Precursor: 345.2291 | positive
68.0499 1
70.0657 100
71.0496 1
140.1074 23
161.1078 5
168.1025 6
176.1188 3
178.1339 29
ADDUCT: [M+H]+
CANDIDATE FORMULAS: C12H28N10S (-0.3 ppm), C14H31F3N4S (-1.0 ppm), C10H30FN8O2P (+1.4 ppm), C19H28N4O2 (+1.7 ppm), C13H30F2N4O4 (-4.9 ppm); 24 CHNOPSFCl formulas within 10 ppm
FORMULA: C19H28N4O2
PRECURSOR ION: C19H29N4O2+
DIAGNOSTIC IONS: 70.0657 = pyrrolinium (proline/pyrrolidine immonium)
RDBE: 8
GROUPS: amide, piperidine, pyrrolidine, pyrimidine
SMILES: C1CCC(C(=O)N2CCC(c3nccc(C)n3)CC2)N1C(=O)CCC
INSTRUMENT: Bruker timsTOF Pro 2
COLLISION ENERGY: 40 eV
CCS: 181.0
